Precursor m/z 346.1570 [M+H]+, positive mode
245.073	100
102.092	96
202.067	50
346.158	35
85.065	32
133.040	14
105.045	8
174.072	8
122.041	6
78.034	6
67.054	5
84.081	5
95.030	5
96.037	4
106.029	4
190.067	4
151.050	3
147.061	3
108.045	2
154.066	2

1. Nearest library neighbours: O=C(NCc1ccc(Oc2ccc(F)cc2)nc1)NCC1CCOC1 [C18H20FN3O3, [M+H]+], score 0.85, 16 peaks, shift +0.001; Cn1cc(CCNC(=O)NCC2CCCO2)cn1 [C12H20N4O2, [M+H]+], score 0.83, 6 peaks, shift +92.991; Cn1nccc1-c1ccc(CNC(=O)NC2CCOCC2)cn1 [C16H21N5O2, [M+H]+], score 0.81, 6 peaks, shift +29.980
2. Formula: C18H20FN3O3
3. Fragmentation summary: 245.073 C13H10FN2O2+; 202.067 C12H9FNO+; 102.092 C5H12NO+
4. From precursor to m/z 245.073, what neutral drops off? C5H11NO
5. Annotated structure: O=C(NCc1ccc(Oc2ccc(F)cc2)nc1)NCC1CCCO1
6. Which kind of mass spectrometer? Bruker timsTOF Pro 2
7. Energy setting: 20/40/60 eV combined
8. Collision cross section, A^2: 188.7
